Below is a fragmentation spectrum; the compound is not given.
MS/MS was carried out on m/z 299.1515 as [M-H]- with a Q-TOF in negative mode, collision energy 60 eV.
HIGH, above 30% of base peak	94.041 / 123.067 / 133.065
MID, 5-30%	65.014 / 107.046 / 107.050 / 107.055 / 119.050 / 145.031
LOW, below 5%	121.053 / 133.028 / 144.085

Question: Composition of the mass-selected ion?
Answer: C16H19N4O2-
Question: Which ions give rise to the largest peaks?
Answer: 123.067 C5H7N4-, 107.050 C7H7O-, 107.046 C5H5N3-
Question: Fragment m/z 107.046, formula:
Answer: C5H5N3-
Question: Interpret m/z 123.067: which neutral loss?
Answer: C11H12O2
Question: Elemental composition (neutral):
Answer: C16H20N4O2
Question: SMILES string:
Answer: COc1ccc(CC(C)C(=O)NCc2nccc(N)n2)cc1
